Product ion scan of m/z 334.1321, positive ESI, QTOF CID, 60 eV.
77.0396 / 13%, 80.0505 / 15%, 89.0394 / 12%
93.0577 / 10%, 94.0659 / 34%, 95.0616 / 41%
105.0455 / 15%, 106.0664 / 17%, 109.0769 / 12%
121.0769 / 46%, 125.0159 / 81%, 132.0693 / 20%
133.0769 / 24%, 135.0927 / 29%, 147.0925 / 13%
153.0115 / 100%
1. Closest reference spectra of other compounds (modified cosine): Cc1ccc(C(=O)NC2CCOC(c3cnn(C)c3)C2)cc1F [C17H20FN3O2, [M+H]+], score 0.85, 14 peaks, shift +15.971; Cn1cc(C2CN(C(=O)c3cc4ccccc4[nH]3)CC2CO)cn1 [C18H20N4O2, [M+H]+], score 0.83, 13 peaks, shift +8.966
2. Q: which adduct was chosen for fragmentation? [M+H]+
3. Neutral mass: 333.1244
4. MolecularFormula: C17H20ClN3O2
5. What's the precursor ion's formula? C17H21ClN3O2+
6. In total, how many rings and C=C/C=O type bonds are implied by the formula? 9
7. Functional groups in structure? amide, benzene ring, pyrazole, aryl chloride
8. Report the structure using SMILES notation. Cc1ccc(C(=O)NC2CCOC(c3cnn(C)c3)C2)c(Cl)c1
